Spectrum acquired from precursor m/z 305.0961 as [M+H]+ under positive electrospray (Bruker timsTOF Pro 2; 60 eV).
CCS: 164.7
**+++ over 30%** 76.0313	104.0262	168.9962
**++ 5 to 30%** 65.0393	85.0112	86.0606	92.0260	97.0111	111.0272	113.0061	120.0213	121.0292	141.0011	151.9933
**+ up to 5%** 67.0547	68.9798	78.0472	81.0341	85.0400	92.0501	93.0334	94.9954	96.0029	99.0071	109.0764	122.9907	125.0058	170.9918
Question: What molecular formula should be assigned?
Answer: C15H16N2O3S
Question: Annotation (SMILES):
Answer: CCS(=O)(=O)c1ccccc1C(=O)Nc1cccc(C)n1
Question: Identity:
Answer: 2-(ethanesulfonyl)-N-(6-methylpyridin-2-yl)benzamide
